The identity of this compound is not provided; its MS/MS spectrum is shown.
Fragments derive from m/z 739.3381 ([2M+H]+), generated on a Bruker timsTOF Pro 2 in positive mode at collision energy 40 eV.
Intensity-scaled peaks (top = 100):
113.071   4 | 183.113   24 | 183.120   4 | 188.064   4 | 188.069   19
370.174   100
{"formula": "C18H22F3N3O2", "smiles": "CN1C(=O)CCC(C(=O)N2CCC(N)C2)C1c1ccc(C(F)(F)F)cc1"}
